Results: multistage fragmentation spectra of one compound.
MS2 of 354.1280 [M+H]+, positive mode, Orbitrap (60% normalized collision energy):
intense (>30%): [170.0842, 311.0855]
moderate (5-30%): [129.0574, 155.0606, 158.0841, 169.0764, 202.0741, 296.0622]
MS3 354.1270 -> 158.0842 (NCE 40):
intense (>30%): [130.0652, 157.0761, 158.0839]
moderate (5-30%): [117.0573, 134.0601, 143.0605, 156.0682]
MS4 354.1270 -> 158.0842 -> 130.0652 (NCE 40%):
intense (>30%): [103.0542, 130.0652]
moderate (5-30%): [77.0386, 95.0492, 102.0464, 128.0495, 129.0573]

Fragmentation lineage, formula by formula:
C19H20N3O2S+ -(C9H10NO2S)-> C10H10N2+ -(CH2N)-> C9H8N+
Which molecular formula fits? C19H19N3O2S
Structure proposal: O=S(=O)(c1ccccc1)c1cnc2c(N3CCNCC3)cccc2c1
Name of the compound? Intepirdine
